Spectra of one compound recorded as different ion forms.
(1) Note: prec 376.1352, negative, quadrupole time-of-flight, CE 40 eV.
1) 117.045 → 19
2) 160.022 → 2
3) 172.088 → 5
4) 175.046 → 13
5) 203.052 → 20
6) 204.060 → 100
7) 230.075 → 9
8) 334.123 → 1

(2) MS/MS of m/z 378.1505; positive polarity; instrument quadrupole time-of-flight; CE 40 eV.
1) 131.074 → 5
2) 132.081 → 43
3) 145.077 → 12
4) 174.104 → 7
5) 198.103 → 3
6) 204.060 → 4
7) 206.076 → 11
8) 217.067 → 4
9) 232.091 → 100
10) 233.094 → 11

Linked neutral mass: 377.1425 from 376.1352 as [M-H]-; 377.1432 from 378.1505 as [M+H]+
formula: C19H19N7S
fragments: from the [M-H]- precursor, 230.075 C12H12N3S-; 204.060 C10H10N3S-; 203.052 C10H9N3S-; 172.088 C10H10N3-
smiles: C(C)c1ccc(-c2nnc(SC(C)c3nnnn3-c3ccccc3)[nH]2)cc1
